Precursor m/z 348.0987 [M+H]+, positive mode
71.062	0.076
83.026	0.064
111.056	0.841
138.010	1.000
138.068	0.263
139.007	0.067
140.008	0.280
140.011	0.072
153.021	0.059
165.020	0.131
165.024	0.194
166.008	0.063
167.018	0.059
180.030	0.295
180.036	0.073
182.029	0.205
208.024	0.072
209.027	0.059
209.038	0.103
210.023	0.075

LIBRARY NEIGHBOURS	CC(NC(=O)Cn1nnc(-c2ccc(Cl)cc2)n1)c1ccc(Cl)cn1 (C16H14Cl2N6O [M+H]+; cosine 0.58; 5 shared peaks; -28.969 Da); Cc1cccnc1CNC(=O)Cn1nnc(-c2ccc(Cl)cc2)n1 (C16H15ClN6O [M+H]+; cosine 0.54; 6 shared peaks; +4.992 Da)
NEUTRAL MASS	347.0898
FORMULA	C14H14ClN7O2
FRAGMENTS	180.030 C9H2N5+; 165.020 C9HN4+; 111.056 C5H7N2O+; 83.026 C3H3N2O+; 71.062 C3H7N2+
GROUPS	amide; benzene ring; aryl chloride
SMILES	n1c(C)noc1C(C)NC(=O)Cn1nnc(-c2ccc(Cl)cc2)n1
NAME	2-[5-(4-chlorophenyl)-2H-1,2,3,4-tetrazol-2-yl]-N-[1-(3-methyl-1,2,4-oxadiazol-5-yl)ethyl]acetamide
INSTRUMENT	Bruker timsTOF Pro 2
COLLISION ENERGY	40 eV
CCS	181.9
